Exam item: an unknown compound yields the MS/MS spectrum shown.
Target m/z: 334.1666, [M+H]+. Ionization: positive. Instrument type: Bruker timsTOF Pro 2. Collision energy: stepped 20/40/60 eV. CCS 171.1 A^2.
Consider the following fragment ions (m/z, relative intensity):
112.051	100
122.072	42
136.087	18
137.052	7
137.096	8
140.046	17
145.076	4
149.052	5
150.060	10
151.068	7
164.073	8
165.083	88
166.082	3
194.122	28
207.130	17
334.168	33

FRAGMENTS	207.130 C12H16FN2+; 194.122 C11H15FN2+; 165.083 C9H10FN2+; 140.046 C5H6N3O2+; 112.051 C4H6N3O+
FORMULA	C16H20FN5O2
SMILES	C(C(=O)N1CCN(CCC)c2ccc(F)cc21)n1ncn(C)c1=O
